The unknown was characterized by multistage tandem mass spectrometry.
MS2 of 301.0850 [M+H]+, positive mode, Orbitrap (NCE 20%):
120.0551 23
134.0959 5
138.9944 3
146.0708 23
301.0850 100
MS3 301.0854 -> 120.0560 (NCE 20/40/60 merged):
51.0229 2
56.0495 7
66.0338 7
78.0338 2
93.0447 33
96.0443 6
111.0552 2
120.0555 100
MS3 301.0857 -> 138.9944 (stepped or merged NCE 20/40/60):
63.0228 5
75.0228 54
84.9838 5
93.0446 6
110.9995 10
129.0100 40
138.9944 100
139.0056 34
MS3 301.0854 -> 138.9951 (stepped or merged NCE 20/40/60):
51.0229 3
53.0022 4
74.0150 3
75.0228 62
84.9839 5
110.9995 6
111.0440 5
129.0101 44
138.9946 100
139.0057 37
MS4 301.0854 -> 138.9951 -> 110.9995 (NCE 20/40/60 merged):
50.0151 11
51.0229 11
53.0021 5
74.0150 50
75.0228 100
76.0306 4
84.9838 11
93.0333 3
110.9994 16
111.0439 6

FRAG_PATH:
C15H14ClN4O+ -(C9H8ClNO)-> C6H6N3+
C15H14ClN4O+ -(C8H10N4)-> C7H4ClO+ -(CO)-> C6H4Cl+
Write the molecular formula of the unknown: C15H13ClN4O
Which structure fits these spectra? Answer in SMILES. CC(NC(=O)c1ccc(Cl)cc1)c1nnc2ccccn12
